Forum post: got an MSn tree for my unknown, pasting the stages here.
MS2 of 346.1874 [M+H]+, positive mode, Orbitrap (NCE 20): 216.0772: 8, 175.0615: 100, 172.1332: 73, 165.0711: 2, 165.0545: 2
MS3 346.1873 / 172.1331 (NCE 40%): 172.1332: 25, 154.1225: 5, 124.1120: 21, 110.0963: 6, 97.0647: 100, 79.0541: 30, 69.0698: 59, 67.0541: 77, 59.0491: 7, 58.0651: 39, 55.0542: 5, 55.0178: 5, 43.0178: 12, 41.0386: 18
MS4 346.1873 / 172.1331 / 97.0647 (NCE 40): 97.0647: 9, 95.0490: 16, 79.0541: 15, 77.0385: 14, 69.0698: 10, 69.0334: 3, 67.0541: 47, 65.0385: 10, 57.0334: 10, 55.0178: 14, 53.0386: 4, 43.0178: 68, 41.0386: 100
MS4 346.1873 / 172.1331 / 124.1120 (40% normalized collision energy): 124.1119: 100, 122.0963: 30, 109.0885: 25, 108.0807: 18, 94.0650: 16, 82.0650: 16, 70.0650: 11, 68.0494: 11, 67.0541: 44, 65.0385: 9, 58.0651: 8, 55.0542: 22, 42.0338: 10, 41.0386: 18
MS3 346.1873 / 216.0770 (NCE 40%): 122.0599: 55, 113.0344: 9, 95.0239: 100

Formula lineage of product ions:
C17H24N5O3+, minus C8H6N4O gives C9H18NO2+, minus C3H9NO gives C6H9O+
C17H24N5O3+, minus C8H6N4O gives C9H18NO2+, minus CH4O2 gives C8H14N+
Give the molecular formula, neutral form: C17H23N5O3
Title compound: 2-methyl-N-{2-methylpyrazolo[1,5-a]pyrimidin-7-yl}-1,9-dioxa-4-azaspiro[5.5]undecane-4-carboxamide
Give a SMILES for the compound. Cc1cc2nccc(NC(=O)N3CC(C)OC4(CCOCC4)C3)n2n1
